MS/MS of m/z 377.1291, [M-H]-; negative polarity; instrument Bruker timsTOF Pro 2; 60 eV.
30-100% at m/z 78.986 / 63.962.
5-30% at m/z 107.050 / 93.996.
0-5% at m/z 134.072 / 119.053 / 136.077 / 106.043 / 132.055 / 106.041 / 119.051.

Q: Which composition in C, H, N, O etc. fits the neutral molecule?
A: C17H22N4O4S
Q: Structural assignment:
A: Cn1ncc2c1CCN(S(C)(=O)=O)C2C(=O)NCCc1cccc(O)c1
Q: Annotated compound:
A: N-[2-(3-hydroxyphenyl)ethyl]-5-methanesulfonyl-1-methyl-1H,4H,5H,6H,7H-pyrazolo[4,3-c]pyridine-4-carboxamide
